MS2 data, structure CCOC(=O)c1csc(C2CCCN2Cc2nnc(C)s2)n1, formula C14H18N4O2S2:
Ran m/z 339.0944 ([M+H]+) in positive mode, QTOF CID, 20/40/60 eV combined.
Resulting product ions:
HIGH [above 30% of base peak]: 82.0658 182.0751
MID [5-30%]: 113.0173 182.0276 239.0854
LOW [below 5%]: 121.0766 193.0438 339.0954
